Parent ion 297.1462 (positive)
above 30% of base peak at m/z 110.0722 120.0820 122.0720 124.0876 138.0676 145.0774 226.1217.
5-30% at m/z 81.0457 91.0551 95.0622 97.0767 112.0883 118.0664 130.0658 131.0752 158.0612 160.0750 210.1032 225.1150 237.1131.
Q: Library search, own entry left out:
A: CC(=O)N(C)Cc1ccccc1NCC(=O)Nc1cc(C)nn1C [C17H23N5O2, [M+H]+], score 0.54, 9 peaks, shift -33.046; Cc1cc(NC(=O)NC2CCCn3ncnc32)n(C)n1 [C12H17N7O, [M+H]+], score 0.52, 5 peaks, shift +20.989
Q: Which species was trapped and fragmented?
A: [M+H]+
Q: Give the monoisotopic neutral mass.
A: 296.1386
Q: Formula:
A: C15H16N6O
Q: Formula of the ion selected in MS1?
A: C15H17N6O+
Q: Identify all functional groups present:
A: amide, benzene ring, pyrazole
Q: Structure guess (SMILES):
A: Cc1cccc(-n2cc(C(=O)Nc3cc(C)nn3C)nn2)c1
Q: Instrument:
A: Bruker timsTOF Pro 2
Q: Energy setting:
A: 40 eV
Q: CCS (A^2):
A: 178.6
